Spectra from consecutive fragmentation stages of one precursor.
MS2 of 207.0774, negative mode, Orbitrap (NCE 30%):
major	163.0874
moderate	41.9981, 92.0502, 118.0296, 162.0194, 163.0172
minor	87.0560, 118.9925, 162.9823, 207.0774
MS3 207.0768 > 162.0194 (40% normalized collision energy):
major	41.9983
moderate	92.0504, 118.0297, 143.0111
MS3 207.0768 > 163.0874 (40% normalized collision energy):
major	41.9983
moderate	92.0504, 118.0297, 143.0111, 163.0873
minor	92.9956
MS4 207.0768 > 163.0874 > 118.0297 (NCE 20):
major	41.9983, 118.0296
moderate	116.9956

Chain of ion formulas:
C10H11N2O3- -(C2H7N)-> C8H4NO3-
C10H11N2O3- -(CO2)-> C9H11N2O- -(C2H7N)-> C7H4NO-
How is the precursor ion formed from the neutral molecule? [M-H]-
Assigned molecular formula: C10H12N2O3
Molecular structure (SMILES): O=C(O)c1cccc(NC(=O)N(C)C)c1
